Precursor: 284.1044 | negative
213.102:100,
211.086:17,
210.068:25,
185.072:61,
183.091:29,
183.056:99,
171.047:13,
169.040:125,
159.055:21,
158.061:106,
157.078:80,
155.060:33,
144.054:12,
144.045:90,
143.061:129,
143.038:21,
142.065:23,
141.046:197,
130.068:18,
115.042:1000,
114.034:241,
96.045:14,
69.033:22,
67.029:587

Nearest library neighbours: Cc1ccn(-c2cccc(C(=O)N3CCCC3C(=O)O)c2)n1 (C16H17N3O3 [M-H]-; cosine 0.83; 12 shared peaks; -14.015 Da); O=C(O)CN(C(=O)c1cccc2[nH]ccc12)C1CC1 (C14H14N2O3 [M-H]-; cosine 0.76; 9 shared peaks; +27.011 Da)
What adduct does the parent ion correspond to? [M-H]-
Top-ranked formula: C15H15N3O3
Peak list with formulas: 169.040 C10H5N2O-, 143.061 C9H7N2-, 141.046 C9H5N2-, 114.034 C8H4N-, 67.029 C3H3N2-
Suggested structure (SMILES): O=C(O)C1CCCN1C(=O)c1cccc(-n2cccn2)c1
Instrument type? Bruker timsTOF Pro 2
Energy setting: 60 eV
Collision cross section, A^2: 165.7
